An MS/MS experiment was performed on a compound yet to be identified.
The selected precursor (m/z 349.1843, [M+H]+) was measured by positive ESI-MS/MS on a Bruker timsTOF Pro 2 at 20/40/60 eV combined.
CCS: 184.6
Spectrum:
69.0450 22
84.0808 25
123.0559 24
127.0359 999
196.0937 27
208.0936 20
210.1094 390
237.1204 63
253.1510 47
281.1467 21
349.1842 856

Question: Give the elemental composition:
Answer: C18H22F2N4O
Question: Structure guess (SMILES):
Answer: CC(C(=O)NC1CCCN(Cc2c(F)cccc2F)C1)n1ccnc1
